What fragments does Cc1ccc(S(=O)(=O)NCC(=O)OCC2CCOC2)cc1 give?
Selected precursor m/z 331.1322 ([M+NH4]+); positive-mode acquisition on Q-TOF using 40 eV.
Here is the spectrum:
intense (over 30%): 91.0543 [C7H7+], 155.0172 [C7H7O2S+] | moderate (5 to 30%): 85.0649 [C5H9O+], 163.0187, 184.0432 [C8H10NO2S+] | faint (up to 5%): 112.0224 [C5H6NS+], 114.0561 [C5H8NO2+], 119.0611, 140.0469 [C7H8O3+]
CCS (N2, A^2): 175.9
